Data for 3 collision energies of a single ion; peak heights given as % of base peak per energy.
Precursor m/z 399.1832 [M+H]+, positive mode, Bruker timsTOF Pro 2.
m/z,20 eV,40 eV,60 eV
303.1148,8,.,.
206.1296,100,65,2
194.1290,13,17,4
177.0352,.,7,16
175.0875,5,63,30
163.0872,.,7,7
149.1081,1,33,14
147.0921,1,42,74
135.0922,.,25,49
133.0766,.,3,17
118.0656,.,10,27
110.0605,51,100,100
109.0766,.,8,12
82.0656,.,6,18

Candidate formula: C21H23FN4O3. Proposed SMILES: Cc1ccc(F)c2oc(C(=O)NCC3CC(=O)N(C)C3c3cnn(C)c3C)cc12.
